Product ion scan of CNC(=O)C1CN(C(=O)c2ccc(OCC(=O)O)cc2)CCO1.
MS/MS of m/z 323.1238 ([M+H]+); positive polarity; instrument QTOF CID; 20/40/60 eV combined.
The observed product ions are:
93.0336:88[C6H5O+] 121.0285:460[C7H5O2+] 139.0539:54 154.0785:236 167.1188:136 179.0343:999[C9H7O4+] 179.1161:46 323.1250:84[C15H19N2O6+]
